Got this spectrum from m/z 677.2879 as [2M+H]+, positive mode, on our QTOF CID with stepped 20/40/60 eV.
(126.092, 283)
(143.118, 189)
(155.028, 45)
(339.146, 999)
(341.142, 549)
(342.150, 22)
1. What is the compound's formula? C17H23ClN2O3
2. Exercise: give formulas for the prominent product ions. 339.146 C17H24ClN2O3+; 143.118 C7H15N2O+; 126.092 C7H12NO+
3. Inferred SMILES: COc1ccc(CCC(=O)N2CCC(CC(N)=O)CC2)cc1Cl
